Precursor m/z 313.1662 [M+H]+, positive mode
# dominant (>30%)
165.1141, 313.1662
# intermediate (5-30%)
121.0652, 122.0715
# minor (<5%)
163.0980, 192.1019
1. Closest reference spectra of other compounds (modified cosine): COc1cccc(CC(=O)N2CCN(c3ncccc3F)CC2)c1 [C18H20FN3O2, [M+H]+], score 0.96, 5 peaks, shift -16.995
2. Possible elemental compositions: C17H20N4O2 (+1.0 ppm), C14H21FN4O3 (-2.7 ppm), C12H26FN2O4P (-8.0 ppm); 31 CHNOPSFCl formulas within 10 ppm
3. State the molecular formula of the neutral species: C17H20N4O2
4. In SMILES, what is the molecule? COc1cccc(CC(=O)N2CCN(c3ncccn3)CC2)c1
5. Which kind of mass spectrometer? Bruker timsTOF Pro 2
6. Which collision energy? 20 eV
7. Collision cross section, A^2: 168.5
